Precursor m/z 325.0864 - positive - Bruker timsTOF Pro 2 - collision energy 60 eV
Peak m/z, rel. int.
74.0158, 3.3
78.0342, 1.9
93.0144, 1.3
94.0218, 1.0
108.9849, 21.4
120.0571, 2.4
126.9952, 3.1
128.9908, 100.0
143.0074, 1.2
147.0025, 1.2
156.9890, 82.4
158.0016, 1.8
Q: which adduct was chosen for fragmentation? [M+H]+. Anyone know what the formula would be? C14H14ClFN4O2. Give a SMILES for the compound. COC1CC(c2ncn[nH]2)N(C(=O)c2cccc(F)c2Cl)C1. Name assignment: 5-[(2S,4R)-1-(2-chloro-3-fluorobenzoyl)-4-methoxypyrrolidin-2-yl]-1H-1,2,4-triazole.
